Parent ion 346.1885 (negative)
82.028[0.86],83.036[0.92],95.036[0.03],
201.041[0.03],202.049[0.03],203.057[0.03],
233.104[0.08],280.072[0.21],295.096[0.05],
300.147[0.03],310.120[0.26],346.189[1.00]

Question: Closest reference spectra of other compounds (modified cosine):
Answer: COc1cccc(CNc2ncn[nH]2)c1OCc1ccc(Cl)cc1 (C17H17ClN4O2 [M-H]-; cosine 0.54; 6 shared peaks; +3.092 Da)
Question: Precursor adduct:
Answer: [M-H]-
Question: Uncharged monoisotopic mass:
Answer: 347.1957
Question: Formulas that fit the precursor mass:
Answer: C17H25N5O3 (+0.1 ppm), C9H27ClFN9O2 (-0.7 ppm), C12H26ClN9O (+2.6 ppm), C11H26N9O2P (+3.1 ppm), C15H30N3O4P (-4.7 ppm); 13 CHNOPSFCl formulas within 5 ppm
Question: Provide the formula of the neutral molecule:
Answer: C17H25N5O3
Question: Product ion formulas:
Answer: 233.104 C11H13N4O2-; 95.036 C3H3N4-; 83.036 C2H3N4-; 82.028 C2H2N4-
Question: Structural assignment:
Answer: CCOc1cc(CNc2ncn[nH]2)ccc1OCC(=O)NC(C)(C)C
Question: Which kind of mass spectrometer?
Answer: Orbitrap ID-X
Question: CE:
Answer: NCE 20/45/60 merged
